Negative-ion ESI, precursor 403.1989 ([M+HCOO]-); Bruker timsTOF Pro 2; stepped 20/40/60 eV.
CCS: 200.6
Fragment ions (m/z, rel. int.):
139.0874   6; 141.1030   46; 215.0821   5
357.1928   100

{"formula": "C19H26N4O3", "smiles": "CC(=O)NC1CCCN(C(=O)NC2CC(C)N(c3ccccc3)C2=O)C1", "name": "3-acetamido-N-(5-methyl-2-oxo-1-phenylpyrrolidin-3-yl)piperidine-1-carboxamide"}
